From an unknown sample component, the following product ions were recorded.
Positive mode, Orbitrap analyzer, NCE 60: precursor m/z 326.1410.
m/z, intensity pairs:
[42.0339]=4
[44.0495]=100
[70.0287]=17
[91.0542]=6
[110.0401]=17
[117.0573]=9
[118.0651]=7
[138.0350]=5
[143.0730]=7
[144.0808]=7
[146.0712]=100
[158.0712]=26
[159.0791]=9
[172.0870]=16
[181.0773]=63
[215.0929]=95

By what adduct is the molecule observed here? [M+H]+
Write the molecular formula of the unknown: C17H16FN5O
Structure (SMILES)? O=C(NCCn1ccc(-c2ccccn2)n1)Nc1ccc(F)cc1
